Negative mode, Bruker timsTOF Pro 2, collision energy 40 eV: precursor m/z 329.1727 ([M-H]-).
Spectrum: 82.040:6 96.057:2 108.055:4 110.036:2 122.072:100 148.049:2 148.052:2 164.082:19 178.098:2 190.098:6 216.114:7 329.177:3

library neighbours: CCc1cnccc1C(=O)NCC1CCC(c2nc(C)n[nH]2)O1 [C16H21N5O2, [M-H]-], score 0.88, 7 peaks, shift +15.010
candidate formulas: C12H27FN2O7 (-0.8 ppm), C16H22N6O2 (-1.4 ppm), C24H23F (+4.8 ppm); 35 CHNOPSFCl formulas within 10 ppm
formula: C16H22N6O2
smiles: n1cc(C(=O)N(C)C)ccc1NCC1CCC(c2nc(C)n[nH]2)O1
